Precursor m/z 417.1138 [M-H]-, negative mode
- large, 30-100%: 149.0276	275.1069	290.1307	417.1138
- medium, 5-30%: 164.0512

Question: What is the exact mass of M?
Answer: 418.1208
Question: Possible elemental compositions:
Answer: C20H20ClFN4O3 (+0.7 ppm), C17H24Cl2F4N2O (+2.1 ppm), C15H28FO8PS (-3.8 ppm), C11H24F5N4O3PS (-3.9 ppm), C26H15FN4O (-4.6 ppm); 111 CHNOPSFCl formulas within 5 ppm
Question: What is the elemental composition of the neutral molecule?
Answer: C20H20ClFN4O3
Question: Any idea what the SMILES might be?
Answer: COc1ccc(F)c2[nH]c(C(=O)NC3CCN(C(=O)c4cc(Cl)c[nH]4)CC3)cc12
Question: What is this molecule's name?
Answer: N-[1-(4-chloro-1H-pyrrole-2-carbonyl)piperidin-4-yl]-7-fluoro-4-methoxy-1H-indole-2-carboxamide
Question: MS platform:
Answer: Orbitrap ID-X
Question: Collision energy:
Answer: NCE 20/30/45/60 merged
